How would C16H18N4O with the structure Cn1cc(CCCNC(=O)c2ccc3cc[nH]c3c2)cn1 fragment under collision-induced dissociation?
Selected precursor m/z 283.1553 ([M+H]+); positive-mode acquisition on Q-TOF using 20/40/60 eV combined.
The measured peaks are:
89.039=76
91.055=25
95.061=73 (C5H7N2+)
116.050=413 (C8H6N+)
118.066=45 (C8H8N+)
144.045=999 (C9H6NO+)
Collision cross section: 170.2
